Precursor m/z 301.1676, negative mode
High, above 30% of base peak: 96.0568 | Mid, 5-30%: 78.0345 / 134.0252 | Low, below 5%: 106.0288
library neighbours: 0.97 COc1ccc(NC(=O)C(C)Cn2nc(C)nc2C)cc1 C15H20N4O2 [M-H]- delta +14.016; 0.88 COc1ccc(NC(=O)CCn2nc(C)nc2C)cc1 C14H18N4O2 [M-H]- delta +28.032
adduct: [M-H]-
formula: C16H22N4O2
rdbe: 8
groups: amide; benzene ring
smiles: C(=O)(CC(C)n1nc(C)nc1C)Nc1ccc(OCC)cc1
instrument: Bruker timsTOF Pro 2
collision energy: 60 eV
ccs: 184.6
